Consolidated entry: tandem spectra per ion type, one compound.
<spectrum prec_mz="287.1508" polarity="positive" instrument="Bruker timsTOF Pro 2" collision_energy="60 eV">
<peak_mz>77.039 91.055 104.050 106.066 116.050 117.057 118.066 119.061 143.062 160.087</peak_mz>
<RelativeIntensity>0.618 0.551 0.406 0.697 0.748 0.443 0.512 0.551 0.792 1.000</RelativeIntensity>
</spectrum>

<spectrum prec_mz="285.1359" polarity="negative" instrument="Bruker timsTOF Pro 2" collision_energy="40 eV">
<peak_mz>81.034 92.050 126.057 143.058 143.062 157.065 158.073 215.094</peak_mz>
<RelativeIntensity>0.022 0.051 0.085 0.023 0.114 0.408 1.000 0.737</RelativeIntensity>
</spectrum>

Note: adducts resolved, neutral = 286.1435 from 287.1508 as [M+H]+; 286.1432 from 285.1359 as [M-H]-.
- Top-ranked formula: C15H18N4O2
- Note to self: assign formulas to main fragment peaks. from the [M-H]- precursor, 215.094 C11H11N4O-; 158.073 C9H8N3-; 143.062 C9H7N2-; 126.057 C6H8NO2-
- SMILES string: CCCC(=O)NCC(=O)Nc1ccn(-c2ccccc2)n1
